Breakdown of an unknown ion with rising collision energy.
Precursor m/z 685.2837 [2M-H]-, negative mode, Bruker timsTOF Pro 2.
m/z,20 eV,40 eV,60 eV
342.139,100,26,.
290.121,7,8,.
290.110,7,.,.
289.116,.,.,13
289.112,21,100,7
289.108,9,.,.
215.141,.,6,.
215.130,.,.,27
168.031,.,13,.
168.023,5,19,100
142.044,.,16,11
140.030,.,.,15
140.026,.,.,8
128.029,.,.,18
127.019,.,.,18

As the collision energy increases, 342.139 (C17H20N5OS-) gives way to 168.023 (C6H6N3OS-) as the dominant ion.
Formula	C17H21N5OS
Smiles	CCc1nnc(SCC(=O)N(CCC#N)c2ccc(C)c(C)c2)[nH]1
